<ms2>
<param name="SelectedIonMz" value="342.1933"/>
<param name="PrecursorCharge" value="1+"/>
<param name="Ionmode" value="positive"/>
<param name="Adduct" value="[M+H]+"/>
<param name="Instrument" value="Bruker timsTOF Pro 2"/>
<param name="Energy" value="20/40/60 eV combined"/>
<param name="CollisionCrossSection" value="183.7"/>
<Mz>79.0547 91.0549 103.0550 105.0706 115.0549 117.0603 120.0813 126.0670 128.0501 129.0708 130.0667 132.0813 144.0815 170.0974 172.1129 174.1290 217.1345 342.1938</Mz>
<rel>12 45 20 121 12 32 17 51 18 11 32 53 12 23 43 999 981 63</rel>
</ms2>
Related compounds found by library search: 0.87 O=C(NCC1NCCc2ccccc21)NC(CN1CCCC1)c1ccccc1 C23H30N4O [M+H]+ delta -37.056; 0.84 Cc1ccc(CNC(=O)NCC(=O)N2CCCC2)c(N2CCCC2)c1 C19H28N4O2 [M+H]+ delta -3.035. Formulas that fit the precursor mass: C18H23N5O2 (+2.5 ppm), C18H31NOS2 (+3.9 ppm), C15H27ClF3N3 (+4.3 ppm), C15H29F2NO3S (+7.0 ppm); 32 CHNOPSFCl formulas within 10 ppm. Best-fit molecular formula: C18H23N5O2. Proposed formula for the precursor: C18H24N5O2+. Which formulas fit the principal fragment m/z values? 217.1345 C13H17N2O+, 174.1290 C12H16N+, 172.1129 C12H14N+, 132.0813 C9H10N+, 130.0667 C9H8N+, 126.0670 C5H8N3O+, 105.0706 C8H9+, 91.0549 C7H7+. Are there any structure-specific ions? 91.0549 = benzyl/tropylium. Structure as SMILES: Cn1ccnc(NC(=O)NC(CN2CCCC2)c2ccccc2)c1=O.
